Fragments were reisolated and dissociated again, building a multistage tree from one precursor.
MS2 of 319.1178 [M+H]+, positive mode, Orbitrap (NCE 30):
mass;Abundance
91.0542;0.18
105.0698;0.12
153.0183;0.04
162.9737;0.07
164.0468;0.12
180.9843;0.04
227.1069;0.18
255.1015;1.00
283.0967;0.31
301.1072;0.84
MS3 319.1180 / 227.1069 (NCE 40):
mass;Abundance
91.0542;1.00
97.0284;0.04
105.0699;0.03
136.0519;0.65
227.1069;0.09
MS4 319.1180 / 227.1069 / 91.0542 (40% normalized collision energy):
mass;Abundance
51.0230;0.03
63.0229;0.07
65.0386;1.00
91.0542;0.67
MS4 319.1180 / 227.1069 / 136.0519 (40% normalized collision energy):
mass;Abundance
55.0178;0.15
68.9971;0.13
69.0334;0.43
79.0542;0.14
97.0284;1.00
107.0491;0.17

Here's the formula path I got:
C17H19O6+, minus C2H4O4 gives C15H15O2+, minus C8H8O2 gives C7H7+
C17H19O6+, minus C2H4O4 gives C15H15O2+, minus C7H7 gives C8H8O2+
formula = C17H18O6
class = Organoheterocyclic compounds > Pyrans > Pyranones and derivatives
name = Agarotetrol
smiles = O=c1cc(CCc2ccccc2)oc2c1C(O)C(O)C(O)C2O
